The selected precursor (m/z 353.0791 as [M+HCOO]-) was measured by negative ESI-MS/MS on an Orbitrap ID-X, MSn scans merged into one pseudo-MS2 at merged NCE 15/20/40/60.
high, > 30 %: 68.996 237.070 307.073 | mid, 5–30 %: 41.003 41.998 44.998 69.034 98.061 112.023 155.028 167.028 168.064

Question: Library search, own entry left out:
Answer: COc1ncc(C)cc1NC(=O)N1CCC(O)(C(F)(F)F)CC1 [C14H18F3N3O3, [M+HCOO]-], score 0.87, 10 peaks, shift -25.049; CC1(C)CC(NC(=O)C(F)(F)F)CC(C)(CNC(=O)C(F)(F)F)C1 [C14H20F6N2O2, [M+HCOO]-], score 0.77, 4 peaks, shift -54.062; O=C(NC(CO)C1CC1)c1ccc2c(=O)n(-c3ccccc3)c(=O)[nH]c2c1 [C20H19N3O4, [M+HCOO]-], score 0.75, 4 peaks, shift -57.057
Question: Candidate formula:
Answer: C12H15F3N2O2S
Question: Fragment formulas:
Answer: 307.073 C12H14F3N2O2S-; 237.070 C11H13N2O2S-; 167.028 C7H7N2OS-; 112.023 C5H6NS-; 98.061 C5H8NO-; 69.034 C4H5O-; 68.996 CF3-; 41.998 CNO-
Question: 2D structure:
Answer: Cc1cscc1NC(=O)N1CCC(O)(C(F)(F)F)CC1
